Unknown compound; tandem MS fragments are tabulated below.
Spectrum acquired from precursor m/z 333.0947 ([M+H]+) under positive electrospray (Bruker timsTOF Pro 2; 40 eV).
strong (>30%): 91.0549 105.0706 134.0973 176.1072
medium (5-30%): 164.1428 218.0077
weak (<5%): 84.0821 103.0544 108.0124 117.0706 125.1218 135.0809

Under [M+H]+, neutral M equals 333.0947 - 1.0073 = 332.0874 Da.
How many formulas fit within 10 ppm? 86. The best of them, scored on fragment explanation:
C12H18FN4O2PS +0.6 ppm, 98%
C13H20N2O4S2 +2.9 ppm, 98%
C11H17N4O6P -3.5 ppm, 98%
Both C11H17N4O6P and C13H20N2O4S2 rationalize the MS/MS pattern to the same extent, and the correct formula is C13H20N2O4S2 (+2.9 ppm, RDBE 5).
Fragment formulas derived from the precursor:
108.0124 C2H6NO2S+, loss of C11H15NO2S
91.0549 C7H7+, loss of C6H14N2O4S2; benzyl/tropylium
84.0821 C5H10N+, loss of C8H11NO4S2; tetrahydropyridinium (piperidine type)
Suggested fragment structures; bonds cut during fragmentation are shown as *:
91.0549 *Cc1ccccc1
84.0821 *C1CCN(*)CC1
The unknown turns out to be N-(1-methanesulfonylpiperidin-4-yl)-1-phenylmethanesulfonamide; its formula is C13H20N2O4S2 and its SMILES is CS(=O)(=O)N1CCC(NS(=O)(=O)Cc2ccccc2)CC1.
